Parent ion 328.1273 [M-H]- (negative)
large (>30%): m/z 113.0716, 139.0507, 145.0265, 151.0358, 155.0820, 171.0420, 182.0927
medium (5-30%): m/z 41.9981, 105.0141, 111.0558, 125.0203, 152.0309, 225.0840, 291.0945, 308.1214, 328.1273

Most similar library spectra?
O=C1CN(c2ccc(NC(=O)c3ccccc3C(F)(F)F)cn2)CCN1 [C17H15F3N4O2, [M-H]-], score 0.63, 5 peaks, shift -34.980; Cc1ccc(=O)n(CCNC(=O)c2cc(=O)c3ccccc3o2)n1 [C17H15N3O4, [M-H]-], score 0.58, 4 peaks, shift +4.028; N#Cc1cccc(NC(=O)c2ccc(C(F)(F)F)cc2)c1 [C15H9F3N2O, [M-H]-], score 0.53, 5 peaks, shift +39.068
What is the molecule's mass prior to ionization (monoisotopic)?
329.1351
Candidate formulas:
C20H21ClFN (-0.2 ppm), C14H29Cl2NOS (-0.3 ppm), C15H18F3N3O2 (-1.6 ppm), C10H21F2N5O3S (+3.8 ppm), C12H27NO5S2 (+4.6 ppm); 24 CHNOPSFCl formulas within 5 ppm
Predicted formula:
C15H18F3N3O2
Identify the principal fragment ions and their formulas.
155.0820 C7H11N2O2-; 145.0265 C7H4F3-; 113.0716 C5H9N2O-
Suggested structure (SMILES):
NC(CC(=O)NCC(=O)NC1CC1)Cc1cc(F)c(F)cc1F
Which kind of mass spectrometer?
Orbitrap ID-X
CE:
stepped or merged NCE 20/30/60
